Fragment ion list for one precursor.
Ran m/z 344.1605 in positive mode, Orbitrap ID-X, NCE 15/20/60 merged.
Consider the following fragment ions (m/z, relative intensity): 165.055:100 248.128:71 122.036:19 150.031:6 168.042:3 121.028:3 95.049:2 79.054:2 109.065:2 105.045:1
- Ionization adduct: [M+H]+
- Enter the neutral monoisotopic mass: 343.1532
- Ion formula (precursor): C18H22N3O4+
- Annotated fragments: 248.128 C14H18NO3+, 165.055 C9H9O3+, 122.036 C7H6O2+
- Fragment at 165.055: C9H9O3+
- Neutral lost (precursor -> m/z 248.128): C4H4N2O
- What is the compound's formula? C18H21N3O4
- Count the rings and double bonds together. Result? 10
- Does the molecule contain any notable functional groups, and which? amide, methoxy, benzene ring, piperidine
- Putative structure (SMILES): c1(OC)cccc(C(=O)N2CCCC(Oc3cccnn3)C2)c1OC
